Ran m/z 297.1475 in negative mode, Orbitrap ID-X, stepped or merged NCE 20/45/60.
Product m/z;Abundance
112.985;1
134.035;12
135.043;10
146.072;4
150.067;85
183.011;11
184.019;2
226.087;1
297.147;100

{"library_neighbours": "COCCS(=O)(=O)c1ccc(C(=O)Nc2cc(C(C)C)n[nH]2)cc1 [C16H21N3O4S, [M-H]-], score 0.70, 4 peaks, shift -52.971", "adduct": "[M-H]-", "neutral_mass": "298.1542", "candidate_formulas": "C7H20ClFN10 (+0.9 ppm), C15H18N6O (+1.9 ppm), C12H19FN6O2 (-1.9 ppm); 15 CHNOPSFCl formulas within 5 ppm", "formula": "C15H18N6O", "smiles": "c1(C)nn(C)c2ncc(C(=O)Nc3cc(C(C)C)[nH]n3)cc12"}
